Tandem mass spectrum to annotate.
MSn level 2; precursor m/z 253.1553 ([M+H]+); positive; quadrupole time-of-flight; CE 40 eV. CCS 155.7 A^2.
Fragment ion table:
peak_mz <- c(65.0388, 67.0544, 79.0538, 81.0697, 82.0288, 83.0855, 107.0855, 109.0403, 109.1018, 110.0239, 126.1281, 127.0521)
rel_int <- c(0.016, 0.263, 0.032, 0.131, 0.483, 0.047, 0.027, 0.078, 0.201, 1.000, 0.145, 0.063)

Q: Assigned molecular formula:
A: C13H20N2O3
Q: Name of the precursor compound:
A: N-[2-(hydroxymethyl)cycloheptyl]-2-(1,2-oxazol-3-yl)acetamide
Q: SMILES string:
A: c1cc(CC(=O)NC2CCCCCC2CO)no1
